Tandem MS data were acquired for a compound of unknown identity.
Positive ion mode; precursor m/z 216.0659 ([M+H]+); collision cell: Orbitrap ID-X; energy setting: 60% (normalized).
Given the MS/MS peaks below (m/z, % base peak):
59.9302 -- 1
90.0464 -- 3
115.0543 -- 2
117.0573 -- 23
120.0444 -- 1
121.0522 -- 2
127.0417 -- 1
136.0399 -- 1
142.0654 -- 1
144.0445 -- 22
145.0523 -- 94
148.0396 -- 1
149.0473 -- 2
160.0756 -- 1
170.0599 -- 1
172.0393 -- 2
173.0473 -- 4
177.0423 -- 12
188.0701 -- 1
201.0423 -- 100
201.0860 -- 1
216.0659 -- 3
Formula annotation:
C12H9NO3
Detected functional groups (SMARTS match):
phenol; methoxy; benzene ring; pyridine; furan
Suggested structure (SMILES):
COc1c2ccoc2nc2c(O)cccc12
Compound:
Robustine
